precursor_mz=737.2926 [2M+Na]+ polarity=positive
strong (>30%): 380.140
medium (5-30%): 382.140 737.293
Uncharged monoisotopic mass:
357.1511
Formula:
C19H23N3O2S
What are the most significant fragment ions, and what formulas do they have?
380.140 C19H23N3NaO2S+
Instrument:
Bruker timsTOF Pro 2
Collision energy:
20/40/60 eV combined
CCS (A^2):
266.5
